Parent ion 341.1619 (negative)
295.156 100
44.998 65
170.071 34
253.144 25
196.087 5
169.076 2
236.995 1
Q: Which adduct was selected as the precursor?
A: [M+HCOO]-
Q: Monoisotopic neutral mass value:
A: 296.1637
Q: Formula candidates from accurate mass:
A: C17H20N4O (0.0 ppm), C9H22ClFN8 (-1.0 ppm), C17H28S2 (+1.5 ppm); 9 CHNOPSFCl formulas within 5 ppm
Q: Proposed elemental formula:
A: C17H20N4O
Q: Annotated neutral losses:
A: CH2O2 (formic acid from the adduct) to 295.156
Q: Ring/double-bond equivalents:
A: 10
Q: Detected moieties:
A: amide; benzene ring; piperidine; pyrimidine
Q: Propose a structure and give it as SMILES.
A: CC(=O)N1CCC(Nc2cc(-c3ccccc3)ncn2)CC1
Q: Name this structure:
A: 1-{4-[(6-phenylpyrimidin-4-yl)amino]piperidin-1-yl}ethan-1-one
Q: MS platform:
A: Orbitrap ID-X
Q: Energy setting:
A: merged NCE 15/20/60
